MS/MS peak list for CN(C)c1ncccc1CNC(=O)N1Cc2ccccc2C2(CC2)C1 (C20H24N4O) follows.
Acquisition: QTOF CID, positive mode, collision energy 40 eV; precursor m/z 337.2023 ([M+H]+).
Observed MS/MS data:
mz | intensity | assignment
---: | ---: | ---:
92.050 | 15 | C6H6N+
123.092 | 15 | C7H11N2+
128.063 | 6 | C10H8+
135.092 | 100 | C8H11N2+
143.086 | 11 | C11H11+
158.097 | 2 | C11H12N+
178.098 | 14 | C9H12N3O+
186.091 | 4 | C12H12NO+
Collision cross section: 183.8
